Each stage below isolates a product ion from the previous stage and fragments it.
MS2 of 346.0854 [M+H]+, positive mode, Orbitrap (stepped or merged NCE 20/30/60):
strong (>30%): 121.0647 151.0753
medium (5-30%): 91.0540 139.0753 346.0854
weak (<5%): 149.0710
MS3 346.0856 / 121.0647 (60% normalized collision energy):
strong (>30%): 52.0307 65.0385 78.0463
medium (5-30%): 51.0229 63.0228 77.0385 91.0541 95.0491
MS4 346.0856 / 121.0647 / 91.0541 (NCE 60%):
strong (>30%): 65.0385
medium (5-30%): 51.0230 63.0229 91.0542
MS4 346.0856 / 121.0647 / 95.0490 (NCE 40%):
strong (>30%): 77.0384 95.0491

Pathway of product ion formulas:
C16H16N3O4S+, minus C8H7N3O3S gives C8H9O+, minus CH2O gives C7H7+
C16H16N3O4S+, minus C8H7N3O3S gives C8H9O+, minus C2H2 gives C6H7O+
Q: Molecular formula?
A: C16H15N3O4S
Q: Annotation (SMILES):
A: c1(CNc2ncnc3c(C(=O)O)csc23)ccc(OC)cc1OC
